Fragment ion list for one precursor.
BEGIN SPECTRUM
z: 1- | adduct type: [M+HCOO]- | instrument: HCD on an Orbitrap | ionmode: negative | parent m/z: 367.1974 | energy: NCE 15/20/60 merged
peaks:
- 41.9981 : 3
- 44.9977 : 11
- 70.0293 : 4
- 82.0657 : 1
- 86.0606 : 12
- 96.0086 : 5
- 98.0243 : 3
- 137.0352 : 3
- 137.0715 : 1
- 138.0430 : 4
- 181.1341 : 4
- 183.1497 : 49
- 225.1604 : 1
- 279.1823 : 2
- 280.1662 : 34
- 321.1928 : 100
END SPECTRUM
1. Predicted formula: C16H26N4O3
2. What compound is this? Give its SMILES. Cc1noc(C)c1NC(=O)N1CCCC(CNC(=O)C(C)C)C1
